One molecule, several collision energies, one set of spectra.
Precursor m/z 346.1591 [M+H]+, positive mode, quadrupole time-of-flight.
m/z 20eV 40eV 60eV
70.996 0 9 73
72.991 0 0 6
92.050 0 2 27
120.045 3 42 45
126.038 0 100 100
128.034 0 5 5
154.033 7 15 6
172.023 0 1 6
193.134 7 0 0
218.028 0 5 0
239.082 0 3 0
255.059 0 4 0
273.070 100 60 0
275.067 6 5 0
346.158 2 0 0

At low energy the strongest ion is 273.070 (C14H13N2O2S+), but at high energy 126.038 (C6H8NS+) outgrows it.
- MS2 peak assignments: 273.070 C14H13N2O2S+; 154.033 C7H8NOS+; 126.038 C6H8NS+; 120.045 C7H6NO+; 92.050 C6H6N+
- Molecular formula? C18H23N3O2S
- Structure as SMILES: CCc1nc(CC(=O)Nc2ccccc2C(=O)NC(C)CC)cs1
